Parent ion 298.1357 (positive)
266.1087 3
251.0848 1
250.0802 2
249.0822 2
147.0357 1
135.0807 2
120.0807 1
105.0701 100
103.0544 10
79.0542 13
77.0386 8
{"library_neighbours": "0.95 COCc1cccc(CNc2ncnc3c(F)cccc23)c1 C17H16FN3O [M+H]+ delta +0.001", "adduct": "[M+H]+", "neutral_mass": "297.1277", "candidate_formulas": "C9H18ClF2N7 (+1.3 ppm), C17H16FN3O (+2.3 ppm), C10H24N3O3PS (+2.8 ppm); 26 CHNOPSFCl formulas within 10 ppm", "formula": "C17H16FN3O", "fragments": "105.0701 C8H9+; 103.0544 C8H7+; 79.0542 C6H7+", "smiles": "COCc1cccc(CNc2ncnc3ccc(F)cc23)c1", "instrument": "Bruker timsTOF Pro 2", "collision_energy": "40 eV", "ccs": "173.3"}
